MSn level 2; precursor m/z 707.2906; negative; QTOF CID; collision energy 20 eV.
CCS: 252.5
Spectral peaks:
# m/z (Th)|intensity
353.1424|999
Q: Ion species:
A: [2M-H]-
Q: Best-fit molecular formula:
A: C19H19FN4O2
Q: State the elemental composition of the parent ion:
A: C38H37F2N8O4-
